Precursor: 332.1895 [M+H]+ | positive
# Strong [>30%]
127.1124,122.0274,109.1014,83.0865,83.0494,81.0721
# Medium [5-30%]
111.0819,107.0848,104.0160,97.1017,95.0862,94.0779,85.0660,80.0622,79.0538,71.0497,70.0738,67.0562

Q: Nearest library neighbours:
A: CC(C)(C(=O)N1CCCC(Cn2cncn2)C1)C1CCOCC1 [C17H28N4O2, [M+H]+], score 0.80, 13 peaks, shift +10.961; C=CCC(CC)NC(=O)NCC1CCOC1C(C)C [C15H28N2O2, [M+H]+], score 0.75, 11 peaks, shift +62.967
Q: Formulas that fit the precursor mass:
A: C16H29NO4S (+1.5 ppm), C14H26FN5OS (-6.0 ppm), C11H27F2N5O2S (-9.4 ppm), C12H25N7O2S (+9.6 ppm); 23 CHNOPSFCl formulas within 10 ppm
Q: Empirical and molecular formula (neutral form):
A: C16H29NO4S
Q: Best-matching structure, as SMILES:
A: CC(C)(C(=O)N1CCC(C)(C)S(=O)(=O)CC1)C1CCOCC1
Q: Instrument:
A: Bruker timsTOF Pro 2
Q: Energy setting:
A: 60 eV
Q: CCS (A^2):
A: 172.9
